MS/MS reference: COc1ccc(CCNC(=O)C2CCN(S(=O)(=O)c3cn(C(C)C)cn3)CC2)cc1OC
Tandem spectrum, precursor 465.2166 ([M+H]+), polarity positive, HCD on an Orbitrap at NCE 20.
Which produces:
111.0912	30
165.0906	23
256.1111	46
284.1063	175
465.2158	999
